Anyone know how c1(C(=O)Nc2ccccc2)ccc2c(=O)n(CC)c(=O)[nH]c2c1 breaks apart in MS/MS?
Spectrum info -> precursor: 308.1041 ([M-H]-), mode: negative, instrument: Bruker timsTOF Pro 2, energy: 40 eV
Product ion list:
x: [75.0249,118.0296,188.0588,189.0666,194.0613,237.0677,280.0735,308.1054]
i: [14,15,3,20,100,30,24,20]
